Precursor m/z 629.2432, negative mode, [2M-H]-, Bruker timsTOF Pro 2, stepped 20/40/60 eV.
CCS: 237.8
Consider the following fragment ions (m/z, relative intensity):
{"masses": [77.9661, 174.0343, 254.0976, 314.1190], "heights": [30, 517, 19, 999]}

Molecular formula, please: C13H21N3O4S
Functional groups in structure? carboxylic acid, sulfonamide, pyrazole
Propose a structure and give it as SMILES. CCn1cc(S(=O)(=O)NC2(CC(=O)O)CCCCC2)cn1
Library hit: 2-[1-(1-ethyl-1H-pyrazole-4-sulfonamido)cyclohexyl]acetic acid
